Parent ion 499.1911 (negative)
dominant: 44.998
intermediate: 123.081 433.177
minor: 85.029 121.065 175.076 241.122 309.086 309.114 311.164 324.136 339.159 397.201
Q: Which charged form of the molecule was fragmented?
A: [M+HCOO]-
Q: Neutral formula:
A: C24H32ClFO5
Q: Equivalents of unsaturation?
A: 8
Q: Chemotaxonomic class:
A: Steroids and steroid derivatives / Pregnane steroids
Q: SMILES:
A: CC1(C)OC2CC3C4CCC5=CC(=O)CCC5(C)C4(F)C(O)CC3(C)C2(C(=O)CCl)O1
Q: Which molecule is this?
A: halcinonide
Q: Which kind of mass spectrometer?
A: Orbitrap ID-X
Q: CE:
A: 60% (normalized)
